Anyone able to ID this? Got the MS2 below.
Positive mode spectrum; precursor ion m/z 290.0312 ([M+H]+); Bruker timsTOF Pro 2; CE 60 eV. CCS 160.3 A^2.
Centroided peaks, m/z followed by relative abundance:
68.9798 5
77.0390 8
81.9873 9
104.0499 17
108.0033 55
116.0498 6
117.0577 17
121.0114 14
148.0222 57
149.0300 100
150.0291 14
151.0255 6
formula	C14H11NO2S2
smiles	O=S(=O)(Cc1nc2ccccc2s1)c1ccccc1
